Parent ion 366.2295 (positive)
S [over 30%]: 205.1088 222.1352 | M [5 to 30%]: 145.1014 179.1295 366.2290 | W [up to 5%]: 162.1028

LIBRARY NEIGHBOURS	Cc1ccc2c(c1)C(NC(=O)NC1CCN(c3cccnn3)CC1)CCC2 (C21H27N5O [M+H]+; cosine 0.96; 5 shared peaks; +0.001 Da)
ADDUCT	[M+H]+
NEUTRAL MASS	365.2216
FORMULA	C21H27N5O
PRECURSOR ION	C21H28N5O+
FRAGMENTS	222.1352 C10H16N5O+, 205.1088 C10H13N4O+, 145.1014 C11H13+
SMILES	CC1CCC(NC(=O)NC2CCN(c3cccnn3)CC2)c2ccccc21
INSTRUMENT	Bruker timsTOF Pro 2
COLLISION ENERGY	20 eV
CCS	190.4
